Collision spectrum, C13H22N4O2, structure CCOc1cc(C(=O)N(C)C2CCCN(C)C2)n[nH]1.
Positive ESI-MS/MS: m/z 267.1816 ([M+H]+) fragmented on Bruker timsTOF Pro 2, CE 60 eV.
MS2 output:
68.051 | 3 = C4H6N+; 70.066 | 22 = C4H8N+; 80.050 | 4 = C5H6N+; 81.058 | 4 = C5H7N+; 82.066 | 8 = C5H8N+; 83.074 | 4 = C5H9N+; 96.081 | 22 = C6H10N+; 98.097 | 100 = C6H12N+; 111.019 | 20 = C4H3N2O2+
